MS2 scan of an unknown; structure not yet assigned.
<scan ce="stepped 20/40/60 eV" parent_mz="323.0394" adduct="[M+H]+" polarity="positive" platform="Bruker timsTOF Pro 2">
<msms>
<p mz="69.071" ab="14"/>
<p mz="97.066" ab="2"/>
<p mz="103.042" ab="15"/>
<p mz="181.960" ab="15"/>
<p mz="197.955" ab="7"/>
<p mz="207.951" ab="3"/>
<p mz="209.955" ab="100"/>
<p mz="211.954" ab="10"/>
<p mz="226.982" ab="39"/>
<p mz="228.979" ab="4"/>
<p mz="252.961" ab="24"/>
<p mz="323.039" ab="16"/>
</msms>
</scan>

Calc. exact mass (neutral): 322.0317
Dominant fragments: 252.961 C9H6BrN2O2+; 226.982 C8H8BrN2O+; 209.955 C8H5BrNO+; 197.955 C7H5BrNO+; 181.960 C7H5BrN+; 103.042 C7H5N+; 69.071 C5H9+
The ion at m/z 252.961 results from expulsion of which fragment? C5H10
Suggest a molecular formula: C14H15BrN2O2
Unsaturation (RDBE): 8
functional_groups: amide; benzene ring; aryl bromide
Give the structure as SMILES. c12ccc(Br)cc1nc(CNC(=O)C(C)C1CC1)o2
